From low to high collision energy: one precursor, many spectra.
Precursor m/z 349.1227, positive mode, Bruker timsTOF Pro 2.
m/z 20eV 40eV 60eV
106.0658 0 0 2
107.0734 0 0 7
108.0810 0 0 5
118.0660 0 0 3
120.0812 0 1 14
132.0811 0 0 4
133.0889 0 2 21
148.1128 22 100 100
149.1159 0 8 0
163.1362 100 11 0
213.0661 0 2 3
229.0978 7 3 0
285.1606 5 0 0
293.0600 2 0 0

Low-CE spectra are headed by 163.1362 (C11H17N+); high-CE spectra are headed by 148.1128 (C10H14N+).
- How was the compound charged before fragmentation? [M+H]+
- Fragmentation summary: 163.1362 C11H17N+, 148.1128 C10H14N+
- Elemental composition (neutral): C17H20N2O4S
- Structure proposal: CN(c1ccc(C(C)(C)C)cc1)S(=O)(=O)c1cc(C(=O)O)ccn1
